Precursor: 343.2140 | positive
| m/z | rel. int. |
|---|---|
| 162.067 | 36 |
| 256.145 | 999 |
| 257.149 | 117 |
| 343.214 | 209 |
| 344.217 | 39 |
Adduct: [M+H]+
Formula: C19H26N4O2
Groups: tertiary amine, pyridine, morpholine, pyrimidine
Smiles: O=c1cc(NCC2(N3CCOCC3)CCCCC2)nc2ccccn12
Instrument: Bruker timsTOF Pro 2
Collision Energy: 20 eV
Ccs: 178.8
